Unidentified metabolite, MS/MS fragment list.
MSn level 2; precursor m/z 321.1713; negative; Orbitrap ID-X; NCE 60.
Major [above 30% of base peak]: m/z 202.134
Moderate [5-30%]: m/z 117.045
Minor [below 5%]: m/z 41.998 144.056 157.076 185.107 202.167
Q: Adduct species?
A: [M-H]-
Q: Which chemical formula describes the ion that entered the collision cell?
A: C19H21N4O-
Q: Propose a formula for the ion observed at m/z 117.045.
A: C7H5N2-
Q: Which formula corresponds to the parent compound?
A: C19H22N4O
Q: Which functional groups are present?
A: urea; benzene ring; imidazole
Q: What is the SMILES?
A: c1cccc(NC(=O)NC(c2nc3ccccc3[nH]2)C(C)CC)c1
